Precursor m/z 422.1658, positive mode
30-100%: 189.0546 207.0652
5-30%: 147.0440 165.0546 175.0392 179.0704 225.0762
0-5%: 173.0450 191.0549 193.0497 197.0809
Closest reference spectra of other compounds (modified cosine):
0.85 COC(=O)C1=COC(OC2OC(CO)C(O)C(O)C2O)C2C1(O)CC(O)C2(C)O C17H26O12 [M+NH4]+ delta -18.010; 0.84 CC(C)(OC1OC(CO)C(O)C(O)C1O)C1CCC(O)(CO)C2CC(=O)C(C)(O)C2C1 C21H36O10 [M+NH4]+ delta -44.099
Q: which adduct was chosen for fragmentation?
[M+NH4]+
Formula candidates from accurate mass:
C17H24O11 (+0.3 ppm), C15H24ClF3N2O5 (-1.5 ppm), C12H25ClN4O9 (+2.4 ppm), C15H20F3N6O2P (-4.4 ppm), C17H23F6O2P (-5.0 ppm); 81 CHNOPSFCl formulas within 5 ppm
Formula:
C17H24O11
Biosynthetic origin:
Terpenoids; Monoterpenoids; Iridoids monoterpenoids
Substructures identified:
ester; alcohol; methoxy; glycoside
Compound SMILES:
COC(=O)C1=COC(OC2OC(CO)C(O)C(O)C2O)C2C(CO)=CCC12O
Putative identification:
Theviridoside
Taxa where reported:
Thevetia peruviana, Recordia reitzii and others
Which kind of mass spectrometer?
Orbitrap ID-X
Which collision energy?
NCE 20
